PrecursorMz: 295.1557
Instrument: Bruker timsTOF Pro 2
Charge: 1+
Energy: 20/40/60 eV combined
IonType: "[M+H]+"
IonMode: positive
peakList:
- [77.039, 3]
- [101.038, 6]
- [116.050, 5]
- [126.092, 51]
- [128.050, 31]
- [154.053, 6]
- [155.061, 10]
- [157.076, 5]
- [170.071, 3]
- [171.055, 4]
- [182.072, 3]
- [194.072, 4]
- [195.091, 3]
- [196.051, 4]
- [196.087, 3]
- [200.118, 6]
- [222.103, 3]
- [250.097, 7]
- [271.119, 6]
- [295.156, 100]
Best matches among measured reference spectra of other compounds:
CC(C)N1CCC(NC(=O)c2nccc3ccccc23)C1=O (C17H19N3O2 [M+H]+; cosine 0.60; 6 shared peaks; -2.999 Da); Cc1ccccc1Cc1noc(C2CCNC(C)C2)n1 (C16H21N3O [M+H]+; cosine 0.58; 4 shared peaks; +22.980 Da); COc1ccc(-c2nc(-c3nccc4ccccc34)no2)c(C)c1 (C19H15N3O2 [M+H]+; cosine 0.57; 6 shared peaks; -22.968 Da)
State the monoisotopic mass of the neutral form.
294.1481
Which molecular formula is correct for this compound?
C17H18N4O
SMILES:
CN(C)CC1(c2nc(-c3cccc4ncccc34)no2)CC1
Which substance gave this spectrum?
dimethyl({1-[3-(quinolin-5-yl)-1,2,4-oxadiazol-5-yl]cyclopropyl}methyl)amine
